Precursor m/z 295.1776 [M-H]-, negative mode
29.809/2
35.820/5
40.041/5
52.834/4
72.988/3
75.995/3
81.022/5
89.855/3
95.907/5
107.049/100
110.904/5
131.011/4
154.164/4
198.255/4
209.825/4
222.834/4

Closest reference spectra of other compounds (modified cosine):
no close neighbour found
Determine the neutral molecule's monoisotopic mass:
296.1848
Based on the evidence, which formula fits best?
C14H24N4O3
Functional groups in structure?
alcohol; methoxy; urea; pyrazole
Canonical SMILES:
COCCC(CO)NC(=O)Nc1cc(C2CCC2)nn1C
Which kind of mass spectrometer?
Bruker timsTOF Pro 2
Energy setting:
60 eV
CCS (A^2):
201.8
